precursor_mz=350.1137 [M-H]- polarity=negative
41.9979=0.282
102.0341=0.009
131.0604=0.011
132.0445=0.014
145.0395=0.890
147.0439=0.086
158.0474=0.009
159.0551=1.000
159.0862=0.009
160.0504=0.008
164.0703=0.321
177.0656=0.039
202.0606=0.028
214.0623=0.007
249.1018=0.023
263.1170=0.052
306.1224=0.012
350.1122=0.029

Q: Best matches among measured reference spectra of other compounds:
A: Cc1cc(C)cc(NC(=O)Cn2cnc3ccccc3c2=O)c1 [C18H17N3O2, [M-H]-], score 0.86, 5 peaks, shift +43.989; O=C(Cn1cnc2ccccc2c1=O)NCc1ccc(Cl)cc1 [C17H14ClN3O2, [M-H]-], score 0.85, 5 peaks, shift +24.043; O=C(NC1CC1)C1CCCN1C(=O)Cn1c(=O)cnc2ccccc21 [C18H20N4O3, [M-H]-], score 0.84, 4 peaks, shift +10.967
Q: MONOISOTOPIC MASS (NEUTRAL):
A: 351.1219
Q: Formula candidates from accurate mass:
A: C14H18ClN7O2 (-0.2 ppm), C19H17N3O4 (-2.6 ppm), C13H22ClF4NO3 (-4.2 ppm); 37 CHNOPSFCl formulas within 5 ppm
Q: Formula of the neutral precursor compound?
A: C19H17N3O4
Q: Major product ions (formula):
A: 164.0703 C9H10NO2-, 159.0551 C9H7N2O-, 145.0395 C8H5N2O-, 41.9979 CNO-
Q: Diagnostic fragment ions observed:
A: 41.9979 = cyanate
Q: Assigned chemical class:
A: Carboxylic acids and derivatives / Amino acids, peptides, and analogues
Q: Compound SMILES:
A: O=C(Cn1cnc2ccccc2c1=O)NC(Cc1ccccc1)C(=O)O
Q: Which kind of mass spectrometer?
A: Orbitrap ID-X
Q: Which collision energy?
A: NCE 30%
